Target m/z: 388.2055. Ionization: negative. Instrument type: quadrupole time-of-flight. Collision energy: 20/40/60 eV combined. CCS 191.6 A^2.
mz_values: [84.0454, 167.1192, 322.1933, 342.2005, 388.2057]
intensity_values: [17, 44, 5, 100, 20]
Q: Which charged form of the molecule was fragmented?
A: [M+HCOO]-
Q: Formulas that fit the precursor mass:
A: C17H27F2N3O2 (+0.5 ppm), C12H25N9O3 (-2.2 ppm), C20H29N3S (-2.7 ppm), C23H25N3 (+7.1 ppm); 25 CHNOPSFCl formulas within 10 ppm
Q: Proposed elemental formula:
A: C17H27F2N3O2
Q: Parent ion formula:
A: C18H28F2N3O4-
Q: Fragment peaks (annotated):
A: 342.2005 C17H26F2N3O2-; 322.1933 C17H25FN3O2-; 167.1192 C9H15N2O-; 84.0454 C4H6NO-
Q: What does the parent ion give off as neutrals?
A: CH2O2 (formic acid from the adduct) to 342.2005
Q: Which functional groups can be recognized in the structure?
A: amide; urea
Q: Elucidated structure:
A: O=C(NCC1CCC(F)(F)CC1)N1CCCN(C(=O)C2CC2)CC1
